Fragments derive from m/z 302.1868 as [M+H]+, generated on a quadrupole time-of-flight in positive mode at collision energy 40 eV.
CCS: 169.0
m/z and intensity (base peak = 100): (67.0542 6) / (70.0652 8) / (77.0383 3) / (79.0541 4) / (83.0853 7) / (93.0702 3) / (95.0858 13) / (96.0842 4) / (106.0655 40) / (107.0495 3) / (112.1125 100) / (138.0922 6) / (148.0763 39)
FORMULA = C17H23N3O2
SMILES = c1cc(CNC(=O)N2CCC(C=C)CC2)cc(NC(C)=O)c1
NAME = N-[(3-acetamidophenyl)methyl]-4-ethenylpiperidine-1-carboxamide
